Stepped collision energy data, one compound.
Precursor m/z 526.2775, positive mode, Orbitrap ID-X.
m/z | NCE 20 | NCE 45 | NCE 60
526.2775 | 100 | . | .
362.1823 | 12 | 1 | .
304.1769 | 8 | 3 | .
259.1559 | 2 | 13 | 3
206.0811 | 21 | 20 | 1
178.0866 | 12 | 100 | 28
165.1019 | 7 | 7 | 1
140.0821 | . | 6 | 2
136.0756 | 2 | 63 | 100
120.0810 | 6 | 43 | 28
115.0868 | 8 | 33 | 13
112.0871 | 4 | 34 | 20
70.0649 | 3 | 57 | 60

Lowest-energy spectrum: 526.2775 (C26H36N7O5+) on top. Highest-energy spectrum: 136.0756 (C8H10NO+) on top.
- How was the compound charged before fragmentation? [M+H]+
- Determine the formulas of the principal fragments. 362.1823 C17H24N5O4+; 259.1559 C14H19N4O+; 206.0811 C11H12NO3+; 178.0866 C10H12NO2+; 136.0756 C8H10NO+; 120.0810 C8H10N+; 112.0871 C5H10N3+; 70.0649 C4H8N+
- What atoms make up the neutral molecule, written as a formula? C26H35N7O5
- Any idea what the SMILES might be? CC(=O)NC(Cc1ccc(O)cc1)C(=O)NC(CCCN=C(N)N)C(=O)NC(Cc1ccccc1)C(N)=O
- Proper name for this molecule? DTP3
